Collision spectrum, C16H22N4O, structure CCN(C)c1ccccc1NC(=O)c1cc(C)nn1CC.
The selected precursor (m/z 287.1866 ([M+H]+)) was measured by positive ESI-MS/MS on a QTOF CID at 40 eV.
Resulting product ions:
109.040(100) = C5H5N2O+
133.077(9) = C8H9N2+
137.072(71) = C7H9N2O+
213.114(2) = C12H13N4+
241.145(2) = C14H17N4+
